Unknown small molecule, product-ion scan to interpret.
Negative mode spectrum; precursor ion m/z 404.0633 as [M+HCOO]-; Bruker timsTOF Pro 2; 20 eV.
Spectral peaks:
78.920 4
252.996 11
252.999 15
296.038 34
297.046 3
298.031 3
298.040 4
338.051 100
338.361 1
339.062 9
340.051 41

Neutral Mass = 359.0645
Precursor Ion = C15H20BrFN3O4-
Diagnostic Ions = 78.920 = bromide
Formula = C14H19BrFN3O2
Rdbe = 6
Groups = amide, tertiary amine, benzene ring, aryl fluoride, aryl bromide
Smiles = CC(=O)NCCNC(=O)CN(C)Cc1cc(Br)ccc1F
